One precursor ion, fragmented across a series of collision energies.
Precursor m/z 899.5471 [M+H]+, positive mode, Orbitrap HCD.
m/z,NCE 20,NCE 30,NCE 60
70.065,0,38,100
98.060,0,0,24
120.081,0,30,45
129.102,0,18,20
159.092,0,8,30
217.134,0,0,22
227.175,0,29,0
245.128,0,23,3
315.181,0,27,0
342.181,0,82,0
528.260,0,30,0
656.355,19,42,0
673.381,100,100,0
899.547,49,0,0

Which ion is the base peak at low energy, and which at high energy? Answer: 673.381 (C36H49N8O5+) and 70.065 (C4H8N+), respectively.
1. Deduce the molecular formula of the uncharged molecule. C48H70N10O7
2. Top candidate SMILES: c1ccccc1CC(NC(=O)C1CCCN1C(=O)C1CCCN1C(=O)C(NC(=O)C(N)CC(C)C)C(C)CC)C(=O)NC(Cc1c[nH]c2ccccc12)C(=O)NC(CCCCN)C(N)=O
